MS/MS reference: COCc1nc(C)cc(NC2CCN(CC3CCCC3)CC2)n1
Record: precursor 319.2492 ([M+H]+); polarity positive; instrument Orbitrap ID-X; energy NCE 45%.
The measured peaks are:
over 30%:
166.1588	98.0961
5 to 30%:
84.0805	164.1432	55.0540	220.1444	83.0852	154.0972	70.0649
up to 5%:
56.0493	86.0961	192.1129	112.1117	81.0696	319.2495
